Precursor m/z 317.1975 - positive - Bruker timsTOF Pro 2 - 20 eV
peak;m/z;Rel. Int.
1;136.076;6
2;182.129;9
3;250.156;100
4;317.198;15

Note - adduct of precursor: [M+H]+
What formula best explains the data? C17H24N4O2
Anyone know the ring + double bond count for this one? 8
Does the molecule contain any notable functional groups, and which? amide; alcohol; pyrrolidine; pyrazole
What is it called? 1-[(3S,4R)-3-(hydroxymethyl)-4-(1-methyl-1H-pyrazol-4-yl)pyrrolidin-1-yl]-4-(1H-pyrrol-1-yl)butan-1-one
Annotation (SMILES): Cn1cc(C2CN(C(=O)CCCn3cccc3)CC2CO)cn1
